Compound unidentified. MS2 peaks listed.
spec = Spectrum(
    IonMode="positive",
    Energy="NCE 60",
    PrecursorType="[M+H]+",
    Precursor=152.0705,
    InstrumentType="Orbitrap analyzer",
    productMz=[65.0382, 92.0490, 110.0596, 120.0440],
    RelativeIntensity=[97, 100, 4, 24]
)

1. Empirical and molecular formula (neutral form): C8H9NO2
2. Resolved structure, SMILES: COC(=O)c1ccccc1N
3. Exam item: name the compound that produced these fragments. Methyl anthranilate
4. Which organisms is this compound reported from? Brassica rapa
